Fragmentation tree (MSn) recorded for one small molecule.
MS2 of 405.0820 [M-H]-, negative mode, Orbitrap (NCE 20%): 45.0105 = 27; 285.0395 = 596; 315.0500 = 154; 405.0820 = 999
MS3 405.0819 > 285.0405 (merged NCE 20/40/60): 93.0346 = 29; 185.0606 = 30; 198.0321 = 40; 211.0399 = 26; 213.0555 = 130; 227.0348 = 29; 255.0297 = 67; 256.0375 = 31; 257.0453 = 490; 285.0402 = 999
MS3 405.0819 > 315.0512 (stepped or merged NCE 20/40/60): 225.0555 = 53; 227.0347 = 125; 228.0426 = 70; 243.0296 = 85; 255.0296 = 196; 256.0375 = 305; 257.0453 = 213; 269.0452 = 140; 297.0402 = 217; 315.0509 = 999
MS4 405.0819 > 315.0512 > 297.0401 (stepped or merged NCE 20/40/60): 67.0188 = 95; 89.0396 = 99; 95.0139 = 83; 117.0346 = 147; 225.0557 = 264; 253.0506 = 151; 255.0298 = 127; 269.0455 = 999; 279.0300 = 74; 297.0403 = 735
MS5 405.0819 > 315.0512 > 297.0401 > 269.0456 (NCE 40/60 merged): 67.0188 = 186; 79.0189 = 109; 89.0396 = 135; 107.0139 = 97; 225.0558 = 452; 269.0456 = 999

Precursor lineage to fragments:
C19H17O10- -(C4H8O4)-> C15H9O6-
C19H17O10- -(C3H6O3)-> C16H11O7- -(H2O)-> C16H9O6- -(CO)-> C15H9O5-
Question: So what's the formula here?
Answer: C19H18O10
Question: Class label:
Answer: Organoheterocyclic compounds > Benzopyrans
Question: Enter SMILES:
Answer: O=c1c2cc(O)ccc2oc2cc(O)c(C3OC(CO)C(O)C(O)C3O)c(O)c12
Question: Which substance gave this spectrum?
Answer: Neolancerin
Question: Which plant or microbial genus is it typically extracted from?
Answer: Hypericum
